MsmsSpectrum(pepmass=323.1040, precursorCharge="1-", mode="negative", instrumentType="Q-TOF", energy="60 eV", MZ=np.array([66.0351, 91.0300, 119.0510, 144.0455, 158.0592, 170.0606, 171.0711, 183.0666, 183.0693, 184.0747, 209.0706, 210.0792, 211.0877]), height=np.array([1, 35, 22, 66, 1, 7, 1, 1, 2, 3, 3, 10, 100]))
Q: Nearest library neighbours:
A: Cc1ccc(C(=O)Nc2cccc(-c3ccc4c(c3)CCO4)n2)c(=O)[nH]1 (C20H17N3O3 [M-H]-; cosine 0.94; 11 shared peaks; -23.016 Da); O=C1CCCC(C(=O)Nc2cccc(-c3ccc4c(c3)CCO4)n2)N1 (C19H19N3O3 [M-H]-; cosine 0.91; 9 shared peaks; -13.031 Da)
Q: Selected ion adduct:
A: [M-H]-
Q: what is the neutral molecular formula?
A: C18H16N2O4
Q: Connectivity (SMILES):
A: O=C(O)C1(C(=O)Nc2cccc(-c3ccc4c(c3)CCO4)n2)CC1
